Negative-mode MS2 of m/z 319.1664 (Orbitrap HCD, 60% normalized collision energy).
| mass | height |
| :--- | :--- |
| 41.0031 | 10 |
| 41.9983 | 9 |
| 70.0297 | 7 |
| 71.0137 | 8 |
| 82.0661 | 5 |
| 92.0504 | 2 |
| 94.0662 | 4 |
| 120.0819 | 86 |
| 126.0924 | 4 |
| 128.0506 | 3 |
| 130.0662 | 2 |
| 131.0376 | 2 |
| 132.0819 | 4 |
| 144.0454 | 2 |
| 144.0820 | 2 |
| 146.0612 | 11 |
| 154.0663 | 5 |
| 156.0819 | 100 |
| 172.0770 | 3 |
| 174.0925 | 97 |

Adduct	[M-H]-
Candidate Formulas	C17H24N2O4 (+0.2 ppm), C15H26F2N2OS (+0.9 ppm), C12H25ClN6O2 (+2.9 ppm), C18H20N6 (-4.0 ppm), C15H29O5P (-4.9 ppm); 13 CHNOPSFCl formulas within 5 ppm
Formula	C17H24N2O4
Fragments	174.0925 C11H12NO-; 156.0819 C11H10N-; 146.0612 C9H8NO-; 120.0819 C8H10N-; 41.0031 C2HO-
Diagnostic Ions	41.9983 = cyanate
Rdbe	7
Smiles	CCc1ccccc1NC(=O)CC(NCC1CCCO1)C(=O)O
